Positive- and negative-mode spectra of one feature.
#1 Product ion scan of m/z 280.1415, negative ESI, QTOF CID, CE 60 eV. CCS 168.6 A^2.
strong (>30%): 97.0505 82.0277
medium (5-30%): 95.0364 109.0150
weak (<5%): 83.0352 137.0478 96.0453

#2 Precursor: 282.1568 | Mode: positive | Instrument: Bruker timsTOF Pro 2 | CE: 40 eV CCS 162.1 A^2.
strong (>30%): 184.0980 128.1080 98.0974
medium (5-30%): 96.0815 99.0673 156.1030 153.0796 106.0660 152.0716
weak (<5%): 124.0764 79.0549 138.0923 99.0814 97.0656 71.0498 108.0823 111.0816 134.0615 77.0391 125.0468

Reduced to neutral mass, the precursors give 281.1488 from 280.1415 as [M-H]-, 281.1495 from 282.1568 as [M+H]+.
FORMULA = C12H19N5O3
FRAGMENTS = from the [M-H]- precursor, 137.0478 C5H5N4O-; 109.0150 C3HN4O-; 97.0505 C3H5N4-; 95.0364 C3H3N4-; 83.0352 C2H3N4-
SMILES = COC1CCCCN(CC(=O)Nc2ncnn2C)C1=O
